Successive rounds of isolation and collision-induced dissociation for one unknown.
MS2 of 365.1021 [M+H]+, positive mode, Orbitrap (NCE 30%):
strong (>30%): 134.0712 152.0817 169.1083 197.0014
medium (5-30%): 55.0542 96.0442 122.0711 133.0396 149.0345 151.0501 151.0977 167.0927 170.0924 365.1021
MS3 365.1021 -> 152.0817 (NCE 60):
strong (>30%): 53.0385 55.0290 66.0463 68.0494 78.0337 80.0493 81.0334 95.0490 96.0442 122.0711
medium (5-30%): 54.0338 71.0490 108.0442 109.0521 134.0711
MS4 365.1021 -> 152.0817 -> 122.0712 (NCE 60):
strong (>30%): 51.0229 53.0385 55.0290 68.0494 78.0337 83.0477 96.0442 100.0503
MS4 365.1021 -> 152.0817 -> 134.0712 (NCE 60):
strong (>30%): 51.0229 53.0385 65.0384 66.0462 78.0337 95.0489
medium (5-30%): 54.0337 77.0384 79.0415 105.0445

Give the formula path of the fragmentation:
C14H17N6O4S+ -(C7H7N3O3S)-> C7H10N3O+ -(CH2O)-> C6H8N3+
C14H17N6O4S+ -(C7H7N3O3S)-> C7H10N3O+ -(H2O)-> C7H8N3+
Question: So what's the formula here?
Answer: C14H16N6O4S
Question: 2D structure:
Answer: O=c1[nH]c2ccc(S(=O)(=O)NCc3nc(C4CCCO4)n[nH]3)cc2[nH]1
